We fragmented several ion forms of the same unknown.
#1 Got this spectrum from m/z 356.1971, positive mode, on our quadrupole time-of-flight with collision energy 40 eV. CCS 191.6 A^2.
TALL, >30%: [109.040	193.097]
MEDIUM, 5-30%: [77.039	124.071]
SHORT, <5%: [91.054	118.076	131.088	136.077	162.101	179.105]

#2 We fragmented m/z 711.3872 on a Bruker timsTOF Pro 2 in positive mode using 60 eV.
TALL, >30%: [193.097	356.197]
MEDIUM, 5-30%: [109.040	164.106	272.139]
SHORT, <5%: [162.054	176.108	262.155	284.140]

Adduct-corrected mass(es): 355.1898 from 356.1971 as [M+H]+, 355.1900 from 711.3872 as [2M+H]+.
Formula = C20H25N3O3
Fragments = from the [M+H]+ precursor, 193.097 C10H13N2O2+, 136.077 C8H10NO+, 109.040 C5H5N2O+, 91.054 C7H7+, 77.039 C6H5+
Smiles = Cc1c(C(=O)N2CCC(Oc3ccccc3)C2)cnn1C1CCOCC1
